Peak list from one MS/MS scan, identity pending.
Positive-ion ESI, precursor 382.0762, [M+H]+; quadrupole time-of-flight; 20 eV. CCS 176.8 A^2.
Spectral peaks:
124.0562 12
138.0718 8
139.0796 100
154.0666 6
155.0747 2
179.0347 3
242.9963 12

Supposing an [M+H]+ ion, M works out to 382.0762 - 1.0073 = 381.0689 Da.
With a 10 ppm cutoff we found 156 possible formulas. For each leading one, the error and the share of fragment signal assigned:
C10H16FN7O4S2 0.0 ppm, 100%
C15H10F3N5O4 +1.1 ppm, 100%
C17H16FNO6S +1.8 ppm, 100%
C12H11F4N5O5 -1.9 ppm, 100%
On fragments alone C17H16FNO6S and C15H10F3N5O4 are a draw. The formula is C17H16FNO6S (+1.8 ppm, RDBE 10).
Which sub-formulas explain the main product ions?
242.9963 C9H7O6S+, loss of C8H10FN
138.0718 C8H9FN+, loss of C9H8O6S
124.0562 C7H7FN+, loss of C10H10O6S
Rough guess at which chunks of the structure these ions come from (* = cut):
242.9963 *S(=O)(=O)c1cc2c(c(C(=O)O)c1)OCCO2
138.0718 *N(CC)c1cccc(F)c1
124.0562 *CN(*)c1cccc(F)c1
We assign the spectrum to 7-[ethyl(3-fluorophenyl)sulfamoyl]-2,3-dihydro-1,4-benzodioxine-5-carboxylic acid, formula C17H16FNO6S, SMILES c1(N(CC)S(=O)(=O)c2cc3c(c(C(=O)O)c2)OCCO3)cccc(F)c1.
